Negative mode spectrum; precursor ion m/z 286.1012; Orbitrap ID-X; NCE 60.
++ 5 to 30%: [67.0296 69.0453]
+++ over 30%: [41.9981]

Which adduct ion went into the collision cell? [M-H]-. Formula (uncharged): C12H15F2N3O3. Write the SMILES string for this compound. O=C(O)Cn1cc(NC(=O)C2CCC(F)(F)CC2)cn1.
